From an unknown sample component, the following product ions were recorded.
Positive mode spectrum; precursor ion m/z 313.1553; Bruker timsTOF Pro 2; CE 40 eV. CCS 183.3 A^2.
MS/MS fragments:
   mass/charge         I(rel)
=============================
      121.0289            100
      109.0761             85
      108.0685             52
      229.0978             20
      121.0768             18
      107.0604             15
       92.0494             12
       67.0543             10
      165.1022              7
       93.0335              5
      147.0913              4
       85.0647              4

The [M+H]+ assignment implies a neutral mass of 313.1553 - 1.0073 = 312.1480 Da.
There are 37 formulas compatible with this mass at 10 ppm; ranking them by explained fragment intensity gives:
C11H20N8OS -0.2 ppm, 100%
C18H20N2O3 +2.0 ppm, 100%
C13H21ClN6O +4.8 ppm, 100%
Equal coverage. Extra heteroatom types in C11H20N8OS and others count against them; C18H20N2O3 stands (+2.0 ppm, RDBE 10).
The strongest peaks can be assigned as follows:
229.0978 C13H13N2O2+, loss of C5H8O
121.0768 C7H9N2+, loss of C11H12O3
121.0289 C7H5O2+, loss of C11H16N2O
109.0761 C6H9N2+, loss of C12H12O3
108.0685 C6H8N2+, loss of C12H13O3
107.0604 C6H7N2+, loss of C12H14O3
92.0494 C6H6N+, loss of C12H15NO3
Rough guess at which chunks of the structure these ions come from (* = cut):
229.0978 *Nc1ccc(NC(=O)c2ccccc2O)cc1
121.0289 *C(=O)c1ccccc1O
109.0761 *Nc1ccc(N*)cc1
108.0685 *Nc1ccc(N*)cc1
Final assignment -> 2-hydroxy-N-{4-[(oxan-4-yl)amino]phenyl}benzamide, C18H20N2O3, c1cccc(C(=O)Nc2ccc(NC3CCOCC3)cc2)c1O
